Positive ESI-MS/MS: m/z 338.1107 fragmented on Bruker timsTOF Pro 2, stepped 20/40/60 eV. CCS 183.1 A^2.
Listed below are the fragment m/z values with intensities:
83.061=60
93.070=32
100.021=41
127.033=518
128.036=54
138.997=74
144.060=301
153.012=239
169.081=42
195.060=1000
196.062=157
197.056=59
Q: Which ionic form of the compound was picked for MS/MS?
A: [M+H]+
Q: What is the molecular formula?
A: C14H19N5OS2
Q: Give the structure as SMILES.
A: CNc1nc(CNC(=O)Nc2nc3c(s2)CC(C)CC3)cs1
